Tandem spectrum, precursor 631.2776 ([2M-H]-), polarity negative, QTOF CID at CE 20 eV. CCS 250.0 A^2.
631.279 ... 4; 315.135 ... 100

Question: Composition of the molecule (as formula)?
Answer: C17H20N2O4
